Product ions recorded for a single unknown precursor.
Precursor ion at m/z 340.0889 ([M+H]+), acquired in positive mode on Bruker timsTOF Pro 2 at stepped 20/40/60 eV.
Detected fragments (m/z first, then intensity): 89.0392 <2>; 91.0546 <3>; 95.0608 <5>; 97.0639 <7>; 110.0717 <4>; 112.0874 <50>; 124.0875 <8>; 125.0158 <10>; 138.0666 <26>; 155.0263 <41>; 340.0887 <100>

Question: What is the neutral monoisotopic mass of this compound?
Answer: 339.0808
Question: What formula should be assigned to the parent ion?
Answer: C15H19ClN3O2S+
Question: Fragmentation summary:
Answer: 155.0263 C8H8ClO+; 138.0666 C6H8N3O+; 112.0874 C5H10N3+
Question: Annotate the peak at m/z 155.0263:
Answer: C8H8ClO+
Question: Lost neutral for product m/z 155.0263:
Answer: C7H11N3OS
Question: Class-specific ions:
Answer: 125.0158 = chlorobenzyl, 91.0546 = benzyl/tropylium
Question: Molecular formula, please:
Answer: C15H18ClN3O2S
Question: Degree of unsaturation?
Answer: 8
Question: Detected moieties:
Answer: amide, methoxy, thioether, benzene ring, pyrazole, aryl chloride
Question: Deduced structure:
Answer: c1(C)cc(NC(=O)CSCc2cc(OC)ccc2Cl)n(C)n1
